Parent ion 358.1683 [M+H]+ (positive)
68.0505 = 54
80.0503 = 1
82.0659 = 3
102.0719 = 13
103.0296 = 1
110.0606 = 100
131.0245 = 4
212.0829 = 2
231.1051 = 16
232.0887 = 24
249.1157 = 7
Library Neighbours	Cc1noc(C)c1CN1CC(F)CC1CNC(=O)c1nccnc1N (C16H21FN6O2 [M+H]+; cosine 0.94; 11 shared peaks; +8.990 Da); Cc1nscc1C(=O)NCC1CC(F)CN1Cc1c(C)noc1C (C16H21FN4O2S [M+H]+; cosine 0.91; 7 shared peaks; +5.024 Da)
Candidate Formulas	C17H27NO5S (+0.1 ppm), C20H24ClN3O (+0.7 ppm), C9H22F2N9O2P (+2.3 ppm), C18H20FN5O2 (+2.6 ppm), C13H20F5N5O (+6.2 ppm); 52 CHNOPSFCl formulas within 10 ppm
Formula	C18H20FN5O2
Smiles	Cc1noc(C)c1CN1CC(F)CC1CNC(=O)c1ccc(C#N)cn1
Instrument	Bruker timsTOF Pro 2
Collision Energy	40 eV
Ccs	185.3
